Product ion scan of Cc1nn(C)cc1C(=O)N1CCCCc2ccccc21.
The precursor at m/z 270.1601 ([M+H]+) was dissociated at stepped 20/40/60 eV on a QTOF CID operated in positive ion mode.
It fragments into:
strong (>30%): 123.056 [C6H7N2O+] 132.045 [C8H6NO+] 270.161 [C16H20N3O+]
medium (5-30%): 77.039 [C6H5+] 82.029 [C4H4NO+] 104.050 [C7H6N+] 146.060 [C9H8NO+] 174.091 [C11H12NO+]
weak (<5%): 117.058 [C8H7N+] 128.050 [C9H6N+] 146.097 [C10H12N+] 187.124
Collision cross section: 164.3
